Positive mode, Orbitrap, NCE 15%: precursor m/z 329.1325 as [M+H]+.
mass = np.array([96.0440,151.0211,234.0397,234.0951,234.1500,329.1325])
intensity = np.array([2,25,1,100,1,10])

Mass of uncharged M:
328.1245
Candidate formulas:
C16H14F2N6 (+1.3 ppm), C18H20N2O2S (+2.1 ppm), C15H24ClF3S (+3.9 ppm); 29 CHNOPSFCl formulas within 5 ppm
Top-ranked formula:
C18H20N2O2S
Neutral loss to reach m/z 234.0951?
C5H5NO
Output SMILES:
c1cc(OC2CCCN(C(=O)c3ccccc3SC)C2)ccn1
